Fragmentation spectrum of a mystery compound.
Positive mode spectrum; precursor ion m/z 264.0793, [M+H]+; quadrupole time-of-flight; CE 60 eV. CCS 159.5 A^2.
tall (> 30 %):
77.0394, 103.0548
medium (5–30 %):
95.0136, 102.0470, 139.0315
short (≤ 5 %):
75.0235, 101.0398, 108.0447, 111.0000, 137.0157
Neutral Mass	263.0713
Precursor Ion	C14H15ClNO2+
Fragments	139.0315 C8H8Cl+; 103.0548 C8H7+; 102.0470 C8H6+; 95.0136 C5H3O2+; 77.0394 C6H5+
Diagnostic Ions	77.0394 = phenyl
Formula	C14H14ClNO2
Rdbe	8
Groups	amide; benzene ring; furan; aryl chloride
Name	N-[1-(4-chlorophenyl)ethyl]-N-methylfuran-3-carboxamide
Smiles	CC(c1ccc(Cl)cc1)N(C)C(=O)c1ccoc1
